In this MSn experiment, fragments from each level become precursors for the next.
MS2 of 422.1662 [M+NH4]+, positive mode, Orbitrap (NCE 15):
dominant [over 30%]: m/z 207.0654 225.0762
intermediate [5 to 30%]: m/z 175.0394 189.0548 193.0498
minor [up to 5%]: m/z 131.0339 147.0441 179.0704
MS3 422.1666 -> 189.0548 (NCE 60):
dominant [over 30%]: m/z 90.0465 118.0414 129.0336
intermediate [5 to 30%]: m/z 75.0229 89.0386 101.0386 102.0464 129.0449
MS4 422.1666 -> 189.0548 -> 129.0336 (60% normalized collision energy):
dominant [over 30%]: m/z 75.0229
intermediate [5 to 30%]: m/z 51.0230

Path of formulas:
C17H28NO11+ -(C6H19NO8)-> C11H9O3+ -(C2H4O2)-> C9H5O+
{"formula": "C17H24O11", "class": "Prenol lipids / Terpene glycosides", "name": "Gardenoside", "smiles": "COC(=O)C1=COC(OC2OC(CO)C(O)C(O)C2O)C2C1C=CC2(O)CO", "reported_from": "Gardenia jasminoides, Galium mollugo and 5 more"}
